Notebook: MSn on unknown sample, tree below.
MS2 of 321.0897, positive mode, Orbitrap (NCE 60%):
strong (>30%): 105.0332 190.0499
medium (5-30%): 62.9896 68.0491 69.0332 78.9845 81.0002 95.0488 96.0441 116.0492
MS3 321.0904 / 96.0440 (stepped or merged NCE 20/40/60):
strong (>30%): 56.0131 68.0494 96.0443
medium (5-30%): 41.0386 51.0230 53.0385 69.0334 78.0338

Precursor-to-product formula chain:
C15H17N2O4S+, minus C10H11NO3S gives C5H6NO+
1. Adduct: [M+H]+
2. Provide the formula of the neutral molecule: C15H16N2O4S
3. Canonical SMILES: CS(=O)(=O)C1CCN(C(=O)c2cc(-c3ccccc3)on2)C1
